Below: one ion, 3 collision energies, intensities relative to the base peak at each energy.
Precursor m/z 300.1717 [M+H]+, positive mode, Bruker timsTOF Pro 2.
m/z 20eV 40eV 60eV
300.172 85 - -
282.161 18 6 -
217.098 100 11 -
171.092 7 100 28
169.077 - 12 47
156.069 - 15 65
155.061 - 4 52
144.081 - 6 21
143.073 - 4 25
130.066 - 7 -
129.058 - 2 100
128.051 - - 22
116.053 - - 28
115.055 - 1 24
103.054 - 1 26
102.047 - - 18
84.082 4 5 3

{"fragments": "282.161 C17H20N3O+, 171.092 C11H11N2+, 169.077 C11H9N2+, 156.069 C10H8N2+, 155.061 C10H7N2+, 129.058 C9H7N+, 128.051 C9H6N+", "formula": "C17H21N3O2", "smiles": "CN(C)c1cc(C(=O)N2CCCC2CO)nc2ccccc12", "name": "[(2S)-1-[4-(dimethylamino)quinoline-2-carbonyl]pyrrolidin-2-yl]methanol"}
